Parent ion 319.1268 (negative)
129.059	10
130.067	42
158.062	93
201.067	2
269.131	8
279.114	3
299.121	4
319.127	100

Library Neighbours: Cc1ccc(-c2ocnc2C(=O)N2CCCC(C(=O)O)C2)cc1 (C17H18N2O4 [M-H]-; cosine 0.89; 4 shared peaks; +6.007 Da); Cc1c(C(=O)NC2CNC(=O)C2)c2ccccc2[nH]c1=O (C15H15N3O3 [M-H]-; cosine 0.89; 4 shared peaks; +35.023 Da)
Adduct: [M-H]-
Neutral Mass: 320.1336
Formula: C17H18F2N2O2
Groups: amide, benzene ring, pyridine
Smiles: c1(C)c(C(=O)NCC2C(C)(C)C2(F)F)c2ccccc2[nH]c1=O
Instrument: Bruker timsTOF Pro 2
Collision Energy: 20/40/60 eV combined
Ccs: 176.2
